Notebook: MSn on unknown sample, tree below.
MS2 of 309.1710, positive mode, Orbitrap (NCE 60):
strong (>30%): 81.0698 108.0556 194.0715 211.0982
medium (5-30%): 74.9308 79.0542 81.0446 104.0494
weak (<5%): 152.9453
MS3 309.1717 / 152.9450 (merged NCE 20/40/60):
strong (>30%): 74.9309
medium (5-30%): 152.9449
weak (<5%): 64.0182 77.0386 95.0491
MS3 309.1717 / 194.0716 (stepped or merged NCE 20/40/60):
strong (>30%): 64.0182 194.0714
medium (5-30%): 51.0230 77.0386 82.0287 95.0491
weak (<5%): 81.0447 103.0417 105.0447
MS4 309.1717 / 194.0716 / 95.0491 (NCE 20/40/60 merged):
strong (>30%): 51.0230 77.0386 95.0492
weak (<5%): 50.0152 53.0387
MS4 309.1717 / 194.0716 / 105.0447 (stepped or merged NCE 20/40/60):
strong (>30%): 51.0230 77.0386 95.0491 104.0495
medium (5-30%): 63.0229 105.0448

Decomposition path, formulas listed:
C18H21N4O+, minus C6H13NO gives C12H8N3+
{"adduct": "[M+H]+", "formula": "C18H20N4O", "class": "Pyrrolo2,3-dpyrimidines", "smiles": "OC1CCC(Nc2nc(-c3ccccc3)nc3[nH]ccc23)CC1", "name": "Derenofylline"}
